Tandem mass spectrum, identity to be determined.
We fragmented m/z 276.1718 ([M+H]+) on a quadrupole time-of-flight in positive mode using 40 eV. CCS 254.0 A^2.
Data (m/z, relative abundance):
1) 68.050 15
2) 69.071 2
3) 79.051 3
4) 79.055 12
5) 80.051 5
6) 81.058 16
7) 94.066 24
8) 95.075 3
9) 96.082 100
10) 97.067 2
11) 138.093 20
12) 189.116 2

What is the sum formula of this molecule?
C15H21N3O2
Assigned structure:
CC(C)c1cc(=O)n(Cc2ncc(C(C)(C)C)o2)cn1
Library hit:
3-[(5-tert-butyl-1,3-oxazol-2-yl)methyl]-6-(propan-2-yl)-3,4-dihydropyrimidin-4-one
